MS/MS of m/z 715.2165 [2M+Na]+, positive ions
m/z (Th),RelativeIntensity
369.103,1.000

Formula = C18H16F2N2O3
Rdbe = 11
Instrument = Bruker timsTOF Pro 2
Collision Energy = 60 eV
Ccs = 268.3
